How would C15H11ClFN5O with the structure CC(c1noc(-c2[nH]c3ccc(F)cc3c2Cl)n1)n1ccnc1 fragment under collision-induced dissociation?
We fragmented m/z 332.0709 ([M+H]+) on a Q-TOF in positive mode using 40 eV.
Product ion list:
- intense: 168.002,195.998
- moderate: 69.046,95.061,140.991,147.036,183.013,185.052,207.013,208.014,210.000,228.058,332.072
- faint: 120.056,173.051,176.039,195.013,200.063,201.070,229.064
CCS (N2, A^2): 179.8
